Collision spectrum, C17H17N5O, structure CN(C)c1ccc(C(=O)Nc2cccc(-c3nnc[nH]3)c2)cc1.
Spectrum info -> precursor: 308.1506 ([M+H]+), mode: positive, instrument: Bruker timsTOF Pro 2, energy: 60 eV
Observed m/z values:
STRONG (above 30% of base peak): 77.039 [C6H5+] / 79.055 [C6H7+] / 91.055 [C7H7+] / 104.050 [C7H6N+] / 105.058 [C7H7N+] / 120.081 [C8H10N+] / 148.076 [C9H10NO+]
MEDIUM (5-30%): 80.050 / 92.050 [C6H6N+] / 92.063 / 93.070 / 103.055 [C8H7+] / 106.065 [C7H8N+] / 118.065 [C8H8N+] / 119.073 [C8H9N+]
WEAK (below 5%): 93.058 [C6H7N+]
Collision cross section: 179.2
